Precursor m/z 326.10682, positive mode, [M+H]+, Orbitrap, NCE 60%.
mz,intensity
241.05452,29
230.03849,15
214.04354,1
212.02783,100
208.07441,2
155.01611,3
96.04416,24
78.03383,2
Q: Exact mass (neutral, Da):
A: 325.0997
Q: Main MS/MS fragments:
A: 241.05452 C12H9N4S+, 230.03849 C11H8N3OS+, 212.02783 C11H6N3S+, 96.04416 C5H6NO+
Q: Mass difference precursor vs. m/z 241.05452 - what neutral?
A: C4H7NO
Q: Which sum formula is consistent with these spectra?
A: C16H15N5OS
Q: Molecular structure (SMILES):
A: O=C(CNc1nc(-c2ccccn2)nc2sccc12)NC1CC1
